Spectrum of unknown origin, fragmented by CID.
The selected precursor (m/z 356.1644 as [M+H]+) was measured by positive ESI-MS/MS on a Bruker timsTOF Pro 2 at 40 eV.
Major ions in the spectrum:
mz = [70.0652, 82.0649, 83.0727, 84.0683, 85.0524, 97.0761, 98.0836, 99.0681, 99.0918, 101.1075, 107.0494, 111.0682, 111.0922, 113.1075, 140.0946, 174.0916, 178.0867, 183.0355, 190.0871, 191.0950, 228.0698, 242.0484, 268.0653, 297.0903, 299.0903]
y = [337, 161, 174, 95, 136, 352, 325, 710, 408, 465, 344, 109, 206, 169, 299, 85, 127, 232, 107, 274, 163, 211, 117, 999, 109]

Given [M+H]+, one obtains M = 356.1644 - 1.0073 = 355.1571 Da.
Of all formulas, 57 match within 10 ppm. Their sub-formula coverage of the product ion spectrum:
C16H25N3O4S +1.5 ppm, 98%
C17H18FN7O +4.0 ppm, 89%
C10H26N7O3PS +4.4 ppm, 95%
With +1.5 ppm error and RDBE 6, C16H25N3O4S fits the fragments better than the alternatives.
Fragment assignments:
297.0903 C13H17N2O4S+, loss of C3H9N
140.0946 C7H12N2O+, loss of C9H14NO3S
107.0494 C7H7O+, loss of C9H19N3O3S
101.1075 C5H13N2+, loss of C11H13NO4S
99.0918 C5H11N2+, loss of C11H15NO4S
99.0681 C5H9NO+, loss of C11H17N2O3S
98.0836 C5H10N2+, loss of C11H16NO4S
97.0761 C5H9N2+, loss of C11H17NO4S
70.0652 C4H8N+, loss of C12H18N2O4S
Formula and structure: C16H25N3O4S; CC(C)NS(=O)(=O)c1ccc(OCC(=O)N2CCN(C)CC2)cc1
